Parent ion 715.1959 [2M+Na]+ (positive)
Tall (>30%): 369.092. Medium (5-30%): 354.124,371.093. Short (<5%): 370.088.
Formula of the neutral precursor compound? C14H22N2O4S2
Instrument: Bruker timsTOF Pro 2
Energy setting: 20 eV
Collision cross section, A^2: 240.3
